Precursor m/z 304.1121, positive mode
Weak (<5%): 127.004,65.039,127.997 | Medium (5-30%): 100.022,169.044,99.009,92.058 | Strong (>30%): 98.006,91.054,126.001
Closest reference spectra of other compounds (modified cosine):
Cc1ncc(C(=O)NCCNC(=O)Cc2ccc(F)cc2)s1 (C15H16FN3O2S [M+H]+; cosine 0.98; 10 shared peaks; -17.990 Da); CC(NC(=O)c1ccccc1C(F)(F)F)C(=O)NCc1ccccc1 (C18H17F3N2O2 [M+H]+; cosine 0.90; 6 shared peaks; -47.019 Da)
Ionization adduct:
[M+H]+
Proposed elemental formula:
C15H17N3O2S
Formula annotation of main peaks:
126.001 C5H4NOS+, 98.006 C4H4NS+, 91.054 C7H7+
Diagnostic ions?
91.054 = benzyl/tropylium
Inferred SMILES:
Cc1ncc(C(=O)NCCNC(=O)Cc2ccccc2)s1
MS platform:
Bruker timsTOF Pro 2
Which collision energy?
60 eV
Collision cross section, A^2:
164.8
